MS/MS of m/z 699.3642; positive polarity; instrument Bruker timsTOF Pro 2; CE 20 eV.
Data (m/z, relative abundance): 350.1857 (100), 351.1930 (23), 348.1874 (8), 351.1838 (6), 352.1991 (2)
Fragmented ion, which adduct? [2M+H]+. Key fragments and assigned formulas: 350.1857 C21H24N3O2+. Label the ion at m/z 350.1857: C21H24N3O2+. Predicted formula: C21H23N3O2. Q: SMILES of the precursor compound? O=C(Cc1c[nH]c2ncccc12)Nc1ccc(COC2CCCC2)cc1.
